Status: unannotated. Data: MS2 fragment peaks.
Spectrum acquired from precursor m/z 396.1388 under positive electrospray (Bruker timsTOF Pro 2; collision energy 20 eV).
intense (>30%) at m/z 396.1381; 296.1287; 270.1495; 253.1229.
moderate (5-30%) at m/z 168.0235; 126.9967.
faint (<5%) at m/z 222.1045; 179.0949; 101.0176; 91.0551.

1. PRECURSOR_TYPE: [M+H]+
2. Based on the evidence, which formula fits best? C21H21N3O3S
3. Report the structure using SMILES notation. c1csc(NC(=O)N2CCc3cc(OC)c(OC)cc3C2c2ccccc2)n1
4. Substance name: 6,7-dimethoxy-1-phenyl-N-(1,3-thiazol-2-yl)-1,2,3,4-tetrahydroisoquinoline-2-carboxamide
